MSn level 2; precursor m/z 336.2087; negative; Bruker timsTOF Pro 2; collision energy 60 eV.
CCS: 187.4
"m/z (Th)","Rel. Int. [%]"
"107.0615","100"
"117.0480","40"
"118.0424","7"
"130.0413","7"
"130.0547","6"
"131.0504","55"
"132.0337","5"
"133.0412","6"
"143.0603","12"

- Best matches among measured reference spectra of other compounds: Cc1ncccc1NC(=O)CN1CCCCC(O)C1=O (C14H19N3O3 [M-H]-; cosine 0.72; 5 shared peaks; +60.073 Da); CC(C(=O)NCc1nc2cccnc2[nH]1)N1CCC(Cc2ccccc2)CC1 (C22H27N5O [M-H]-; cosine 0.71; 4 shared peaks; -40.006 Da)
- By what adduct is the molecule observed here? [M-H]-
- Molecular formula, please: C21H27N3O
- Name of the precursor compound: 2-(4-methylphenyl)-N-{2-[(1-methylpiperidin-4-yl)amino]phenyl}acetamide
- SMILES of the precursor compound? Cc1ccc(CC(=O)Nc2ccccc2NC2CCN(C)CC2)cc1
